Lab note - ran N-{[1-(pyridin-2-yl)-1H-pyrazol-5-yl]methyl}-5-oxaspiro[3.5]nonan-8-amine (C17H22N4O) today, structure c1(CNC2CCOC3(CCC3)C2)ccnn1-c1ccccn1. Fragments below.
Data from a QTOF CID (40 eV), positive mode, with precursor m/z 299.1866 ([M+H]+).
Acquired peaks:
[78.034, 5] <C5H4N+>
[105.045, 6] <C6H5N2+>
[118.053, 5] <C7H6N2+>
[131.061, 51] <C8H7N2+>
[157.064, 3]
[158.072, 100] <C9H8N3+>
CCS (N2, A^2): 170.8
